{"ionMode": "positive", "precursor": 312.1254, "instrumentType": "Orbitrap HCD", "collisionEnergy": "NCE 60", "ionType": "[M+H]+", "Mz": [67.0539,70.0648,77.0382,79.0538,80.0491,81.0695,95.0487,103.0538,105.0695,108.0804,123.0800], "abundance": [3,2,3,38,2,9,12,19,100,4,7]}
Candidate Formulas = C16H22FNS2 (+1.1 ppm), C8H18FN7O3S (+1.7 ppm), C15H21NO4S (-3.2 ppm), C11H14F5N5 (+3.8 ppm); 17 CHNOPSFCl formulas within 5 ppm
Formula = C15H21NO4S
Precursor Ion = C15H22NO4S+
Smiles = Cc1ccc(C)c(S(=O)(=O)N2CCCC2CCC(=O)O)c1
